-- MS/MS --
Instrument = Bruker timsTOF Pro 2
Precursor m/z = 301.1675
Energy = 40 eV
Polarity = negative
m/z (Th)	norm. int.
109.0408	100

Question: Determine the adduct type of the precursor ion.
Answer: [M-H]-
Question: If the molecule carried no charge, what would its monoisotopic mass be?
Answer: 302.1743
Question: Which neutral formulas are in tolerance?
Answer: C16H22N4O2 (+1.7 ppm), C13H26ClF3N2 (+3.7 ppm), C11H23ClN8 (+4.5 ppm); 16 CHNOPSFCl formulas within 10 ppm
Question: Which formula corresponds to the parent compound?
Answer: C16H22N4O2
Question: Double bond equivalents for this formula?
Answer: 8
Question: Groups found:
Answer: amide; pyridine; pyrazole
Question: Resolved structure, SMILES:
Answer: Cc1nn(CC(C)C)c(C)c1CC(=O)Nc1ncccc1O
Question: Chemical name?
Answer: 2-[3,5-dimethyl-1-(2-methylpropyl)-1H-pyrazol-4-yl]-N-(3-hydroxypyridin-2-yl)acetamide
